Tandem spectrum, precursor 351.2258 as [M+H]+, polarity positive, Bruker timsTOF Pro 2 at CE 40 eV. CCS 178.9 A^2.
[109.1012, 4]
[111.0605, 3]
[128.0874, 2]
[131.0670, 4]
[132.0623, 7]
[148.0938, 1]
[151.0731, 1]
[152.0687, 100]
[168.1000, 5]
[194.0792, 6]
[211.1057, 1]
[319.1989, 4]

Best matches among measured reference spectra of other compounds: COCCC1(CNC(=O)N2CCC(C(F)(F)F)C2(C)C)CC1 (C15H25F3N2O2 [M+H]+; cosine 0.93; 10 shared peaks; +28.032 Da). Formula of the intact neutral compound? C17H29F3N2O2. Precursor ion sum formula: C17H30F3N2O2+. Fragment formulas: 319.1989 C16H26F3N2O+; 194.0792 C8H11F3NO+; 168.1000 C7H13F3N+; 152.0687 C6H9F3N+; 132.0623 C6H8F2N+; 131.0670 C7H9F2+; 109.1012 C8H13+. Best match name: N-{[1-(2-methoxyethyl)cyclopentyl]methyl}-2,2-dimethyl-3-(trifluoromethyl)pyrrolidine-1-carboxamide. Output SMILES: COCCC1(CNC(=O)N2CCC(C(F)(F)F)C2(C)C)CCCC1.
